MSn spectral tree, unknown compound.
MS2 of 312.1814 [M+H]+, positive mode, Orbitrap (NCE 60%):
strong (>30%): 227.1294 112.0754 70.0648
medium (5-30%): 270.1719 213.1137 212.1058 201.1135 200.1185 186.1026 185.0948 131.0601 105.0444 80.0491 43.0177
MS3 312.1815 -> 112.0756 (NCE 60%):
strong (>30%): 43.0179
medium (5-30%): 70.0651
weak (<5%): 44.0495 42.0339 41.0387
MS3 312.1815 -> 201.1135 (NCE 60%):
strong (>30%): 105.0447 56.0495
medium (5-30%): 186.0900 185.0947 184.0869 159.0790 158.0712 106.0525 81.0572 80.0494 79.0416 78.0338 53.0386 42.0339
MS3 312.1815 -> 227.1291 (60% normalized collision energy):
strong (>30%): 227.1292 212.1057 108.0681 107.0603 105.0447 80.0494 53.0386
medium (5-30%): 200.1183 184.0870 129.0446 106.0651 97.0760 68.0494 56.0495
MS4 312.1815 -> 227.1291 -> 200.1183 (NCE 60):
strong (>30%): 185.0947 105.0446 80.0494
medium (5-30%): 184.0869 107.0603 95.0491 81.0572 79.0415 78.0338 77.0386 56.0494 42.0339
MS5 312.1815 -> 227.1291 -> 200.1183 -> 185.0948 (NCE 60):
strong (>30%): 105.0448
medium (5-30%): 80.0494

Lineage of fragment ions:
C17H22N5O+ -(C11H12N4)-> C6H10NO+
C17H22N5O+ -(C6H9NO)-> C11H13N4+
C17H22N5O+ -(C4H7NO)-> C13H15N4+ -(CHN)-> C12H14N3+ -(CH3)-> C11H11N3+
What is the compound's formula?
C17H21N5O
Any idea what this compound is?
1-{4-[6-ethyl-2-(pyridin-4-yl)pyrimidin-4-yl]piperazin-1-yl}ethan-1-one
Structure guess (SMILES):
n1c(N2CCN(C(C)=O)CC2)cc(CC)nc1-c1ccncc1
